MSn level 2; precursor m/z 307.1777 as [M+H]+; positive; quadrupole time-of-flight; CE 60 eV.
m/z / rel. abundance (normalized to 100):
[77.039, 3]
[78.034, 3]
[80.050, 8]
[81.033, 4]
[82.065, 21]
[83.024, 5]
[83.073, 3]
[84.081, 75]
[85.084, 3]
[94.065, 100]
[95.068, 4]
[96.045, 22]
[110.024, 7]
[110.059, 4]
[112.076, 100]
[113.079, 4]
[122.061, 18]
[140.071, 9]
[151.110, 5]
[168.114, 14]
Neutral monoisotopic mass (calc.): 306.1692. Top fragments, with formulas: 112.076 C6H10NO+; 94.065 C6H8N+; 84.081 C5H10N+. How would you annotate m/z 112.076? C6H10NO+. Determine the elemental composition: C15H22N4O3. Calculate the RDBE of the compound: 7. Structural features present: amide, lactam, piperidine. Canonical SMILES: Cc1noc(C2CCN(C(=O)C3CCN(C)C(=O)C3)CC2)n1. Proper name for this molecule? 1-methyl-4-[4-(3-methyl-1,2,4-oxadiazol-5-yl)piperidine-1-carbonyl]piperidin-2-one.
